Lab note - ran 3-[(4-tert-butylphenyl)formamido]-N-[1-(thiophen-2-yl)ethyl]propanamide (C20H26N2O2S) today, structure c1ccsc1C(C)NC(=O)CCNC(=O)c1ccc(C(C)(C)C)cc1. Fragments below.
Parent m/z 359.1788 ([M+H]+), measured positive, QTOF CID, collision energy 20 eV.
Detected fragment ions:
Strong [>30%] at m/z 111.027 [C6H7S+] 232.134 [C14H18NO2+] 249.160 [C14H21N2O2+].
Medium [5-30%] at m/z 161.097 [C11H13O+].
Weak [<5%] at m/z 359.179 [C20H27N2O2S+].
Collision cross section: 200.8
